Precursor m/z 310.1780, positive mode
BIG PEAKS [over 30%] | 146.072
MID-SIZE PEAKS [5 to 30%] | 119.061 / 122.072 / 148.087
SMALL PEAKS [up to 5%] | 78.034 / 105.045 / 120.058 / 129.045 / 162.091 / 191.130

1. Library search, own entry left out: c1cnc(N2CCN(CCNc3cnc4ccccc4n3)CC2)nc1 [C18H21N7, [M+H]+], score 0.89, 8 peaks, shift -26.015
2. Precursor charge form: [M+H]+
3. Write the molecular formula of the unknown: C16H19N7
4. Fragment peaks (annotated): 148.087 C8H10N3+, 146.072 C8H8N3+, 122.072 C6H8N3+, 119.061 C7H7N2+, 105.045 C6H5N2+
5. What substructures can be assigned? tertiary amine; nitrile; pyridine; piperazine; pyrimidine
6. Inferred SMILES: n1cccc(C#N)c1NCCN1CCN(c2ncccn2)CC1
7. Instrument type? Bruker timsTOF Pro 2
8. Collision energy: 40 eV
9. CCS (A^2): 176.2
